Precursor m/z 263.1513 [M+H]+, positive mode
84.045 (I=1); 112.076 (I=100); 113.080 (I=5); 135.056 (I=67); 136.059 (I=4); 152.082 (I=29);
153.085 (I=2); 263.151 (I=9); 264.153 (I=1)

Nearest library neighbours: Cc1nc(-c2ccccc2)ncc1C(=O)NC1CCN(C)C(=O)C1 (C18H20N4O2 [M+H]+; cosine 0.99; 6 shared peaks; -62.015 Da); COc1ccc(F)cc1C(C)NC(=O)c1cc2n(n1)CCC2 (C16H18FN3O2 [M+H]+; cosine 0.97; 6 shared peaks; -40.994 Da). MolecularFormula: C13H18N4O2. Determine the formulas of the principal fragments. 152.082 C7H10N3O+; 135.056 C7H7N2O+; 112.076 C6H10NO+. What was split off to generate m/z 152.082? C6H9NO. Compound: N-(1-ethyl-5-oxopyrrolidin-3-yl)-4H,5H,6H-pyrrolo[1,2-b]pyrazole-2-carboxamide. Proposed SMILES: CCN1CC(NC(=O)c2cc3n(n2)CCC3)CC1=O. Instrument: Bruker timsTOF Pro 2. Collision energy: 20 eV.
